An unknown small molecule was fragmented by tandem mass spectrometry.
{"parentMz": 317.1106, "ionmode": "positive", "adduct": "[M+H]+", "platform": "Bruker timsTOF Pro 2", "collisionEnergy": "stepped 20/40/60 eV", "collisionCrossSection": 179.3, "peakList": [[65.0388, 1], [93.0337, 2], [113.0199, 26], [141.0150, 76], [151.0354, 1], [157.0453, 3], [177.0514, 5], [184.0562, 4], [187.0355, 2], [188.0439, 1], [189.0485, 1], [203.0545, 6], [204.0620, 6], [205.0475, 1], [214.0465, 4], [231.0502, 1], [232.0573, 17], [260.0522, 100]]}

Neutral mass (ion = [M+H]+): 317.1106 - 1.0073 = 316.1033 Da.
Formula: C17H14F2N2O2, +3.1 ppm, RDBE 11 (one of 60 candidates at 10 ppm).
Given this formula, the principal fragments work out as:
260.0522 C14H8F2NO2+, loss of C3H7N
232.0573 C13H8F2NO+, loss of C4H7NO
204.0620 C12H8F2N+, loss of C5H7NO2
141.0150 C7H3F2O+, loss of C10H12N2O
113.0199 C6H3F2+, loss of C11H12N2O2
Bond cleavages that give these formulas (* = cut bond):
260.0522 *C(=O)c1cccc(NC(=O)c2cc(F)cc(F)c2)c1
232.0573 *c1cccc(NC(=O)c2cc(F)cc(F)c2)c1
141.0150 *C(=O)c1cc(F)cc(F)c1
113.0199 *c1cc(F)cc(F)c1
In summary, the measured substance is c1ccc(C(=O)NC2CC2)cc1NC(=O)c1cc(F)cc(F)c1, of composition C17H14F2N2O2.
